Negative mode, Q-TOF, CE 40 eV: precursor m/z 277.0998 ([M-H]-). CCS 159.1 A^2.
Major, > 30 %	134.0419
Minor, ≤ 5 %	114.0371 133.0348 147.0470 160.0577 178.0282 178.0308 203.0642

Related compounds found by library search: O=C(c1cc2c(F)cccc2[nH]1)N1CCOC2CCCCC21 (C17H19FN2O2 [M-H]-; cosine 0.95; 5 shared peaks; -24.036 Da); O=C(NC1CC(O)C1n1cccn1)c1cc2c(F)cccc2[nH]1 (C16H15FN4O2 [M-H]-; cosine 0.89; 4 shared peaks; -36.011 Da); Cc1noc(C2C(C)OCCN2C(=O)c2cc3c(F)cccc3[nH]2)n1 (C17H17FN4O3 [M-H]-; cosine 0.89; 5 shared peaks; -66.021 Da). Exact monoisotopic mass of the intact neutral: 278.1067. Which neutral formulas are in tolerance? C7H15FN8OS (-1.0 ppm), C14H15FN2O3 (+1.5 ppm), C10H14N8S (+3.1 ppm), C11H19ClF4O (+3.7 ppm), C7H12F2N8O2 (+7.0 ppm); 29 CHNOPSFCl formulas within 10 ppm. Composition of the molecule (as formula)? C14H15FN2O3. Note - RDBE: 8. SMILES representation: O=C(c1cc2cc(F)ccc2[nH]1)N1CCOC(CO)C1.
